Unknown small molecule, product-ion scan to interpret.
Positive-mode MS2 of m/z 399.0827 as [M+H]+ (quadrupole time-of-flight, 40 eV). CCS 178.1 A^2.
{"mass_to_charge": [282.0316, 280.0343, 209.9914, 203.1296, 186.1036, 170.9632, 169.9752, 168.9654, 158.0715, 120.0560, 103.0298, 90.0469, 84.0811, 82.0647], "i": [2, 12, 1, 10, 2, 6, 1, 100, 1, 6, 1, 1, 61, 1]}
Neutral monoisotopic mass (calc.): 398.0742
Precursor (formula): C19H20BrN4O+
Composition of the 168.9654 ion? C7H6Br+
Diagnostic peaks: 84.0811 = tetrahydropyridinium (piperidine type)
Molecular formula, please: C19H19BrN4O
Canonical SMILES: N#Cc1ccc(NC2CCN(C(=O)Cc3ccc(Br)cc3)CC2)nc1
Which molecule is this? 6-({1-[2-(4-bromophenyl)acetyl]piperidin-4-yl}amino)pyridine-3-carbonitrile
